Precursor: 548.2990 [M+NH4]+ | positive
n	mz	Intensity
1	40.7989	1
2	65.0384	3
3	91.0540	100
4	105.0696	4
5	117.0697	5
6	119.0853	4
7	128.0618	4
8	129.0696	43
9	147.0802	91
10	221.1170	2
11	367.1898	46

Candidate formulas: C21H45Cl2N6O3P (-3.0 ppm), C33H38O6 (-3.1 ppm), C24H40F2N6OS2 (-4.0 ppm), C26H43F5OS2 (-4.5 ppm); 140 CHNOPSFCl formulas within 5 ppm. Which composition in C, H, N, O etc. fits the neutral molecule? C33H38O6. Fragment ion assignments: 367.1898 C23H27O4+; 147.0802 C10H11O+; 129.0696 C10H9+; 117.0697 C9H9+; 91.0540 C7H7+. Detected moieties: ester, benzene ring. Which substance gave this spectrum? Glycerol phenylbutyrate. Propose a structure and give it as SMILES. O=C(CCCc1ccccc1)OCC(COC(=O)CCCc1ccccc1)OC(=O)CCCc1ccccc1. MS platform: Orbitrap ID-X, MSn scans merged into one pseudo-MS2. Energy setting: merged NCE 15/20/40/60.
